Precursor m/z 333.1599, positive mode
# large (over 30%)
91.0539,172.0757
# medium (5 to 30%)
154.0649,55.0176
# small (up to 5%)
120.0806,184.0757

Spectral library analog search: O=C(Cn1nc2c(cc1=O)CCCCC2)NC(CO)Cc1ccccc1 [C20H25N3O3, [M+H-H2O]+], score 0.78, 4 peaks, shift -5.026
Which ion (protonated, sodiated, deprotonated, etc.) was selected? [M+H]+
What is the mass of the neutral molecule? 332.1525
Formulas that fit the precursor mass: C21H20N2O2 (+0.4 ppm), C15H25ClF4O (-1.2 ppm), C11H18F2N8O2 (+1.6 ppm), C8H19F3N8O3 (-1.8 ppm), C11H26F2N4OS2 (+3.1 ppm); 24 CHNOPSFCl formulas within 5 ppm
Identify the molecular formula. C21H20N2O2
Which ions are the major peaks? 172.0757 C11H10NO+, 154.0649 C11H8N+, 91.0539 C7H7+
Class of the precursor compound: Organoheterocyclic compounds / Benzoxazines
What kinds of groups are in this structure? amide, tertiary amine, benzene ring
What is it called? N-(2-benzyl-2,3-dihydro-1H-naphtho[1,2-e][1,3]oxazin-10-yl)acetamide
Resolved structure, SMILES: CC(=O)Nc1cccc2ccc3c(c12)CN(Cc1ccccc1)CO3
Instrument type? Orbitrap ID-X
Collision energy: NCE 60
